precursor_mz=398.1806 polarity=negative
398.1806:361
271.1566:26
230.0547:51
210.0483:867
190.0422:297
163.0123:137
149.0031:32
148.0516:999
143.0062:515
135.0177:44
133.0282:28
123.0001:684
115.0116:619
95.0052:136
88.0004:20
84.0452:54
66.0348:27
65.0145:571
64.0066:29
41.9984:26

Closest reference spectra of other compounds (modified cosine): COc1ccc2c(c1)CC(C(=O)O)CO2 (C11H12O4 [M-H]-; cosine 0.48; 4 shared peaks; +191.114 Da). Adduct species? [M-H]-. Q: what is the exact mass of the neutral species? 399.1882. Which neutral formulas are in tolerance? C18H24F3N5O2 (-0.8 ppm), C10H26ClF4N9O (-1.6 ppm), C13H30FN7O2S2 (-1.9 ppm), C21H23F2N5O (+2.0 ppm); 40 CHNOPSFCl formulas within 5 ppm. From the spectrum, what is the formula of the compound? C18H24F3N5O2. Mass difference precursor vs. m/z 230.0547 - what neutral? C9H16N2O. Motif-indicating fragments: 41.9984 = cyanate. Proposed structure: O=C(Nc1cn(CC(F)(F)F)nc1C1CC1)N1CCC(N2CCCC2=O)CC1. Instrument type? Orbitrap ID-X, MSn scans merged into one pseudo-MS2. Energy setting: stepped or merged NCE 20/40/45/60.
